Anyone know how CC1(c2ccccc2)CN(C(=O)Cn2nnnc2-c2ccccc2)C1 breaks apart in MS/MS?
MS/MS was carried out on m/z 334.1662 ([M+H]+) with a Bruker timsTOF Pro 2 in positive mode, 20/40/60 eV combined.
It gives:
**s (over 30%)** 91.055, 104.050, 188.108, 334.167
**m (5 to 30%)** 77.039, 105.070, 131.086, 160.113, 231.125, 291.150
**w (up to 5%)** 115.055, 116.062, 118.066, 128.062, 129.070, 146.097
